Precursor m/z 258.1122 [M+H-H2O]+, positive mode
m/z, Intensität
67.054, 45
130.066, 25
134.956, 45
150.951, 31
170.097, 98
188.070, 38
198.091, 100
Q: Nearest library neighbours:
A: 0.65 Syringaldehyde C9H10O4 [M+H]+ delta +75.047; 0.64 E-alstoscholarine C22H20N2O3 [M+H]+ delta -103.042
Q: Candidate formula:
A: C15H17NO4
Q: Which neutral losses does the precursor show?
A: C2H4O2 (acetic acid) to 198.091
Q: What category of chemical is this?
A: Organic acids and derivatives > Carboxylic acids and derivatives > Amino acids, peptides, and analogues
Q: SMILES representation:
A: O=Cc1ccc(NC(C=CC=CCO)CC(=O)O)cc1
Q: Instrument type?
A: Orbitrap ID-X
Q: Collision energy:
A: NCE 30
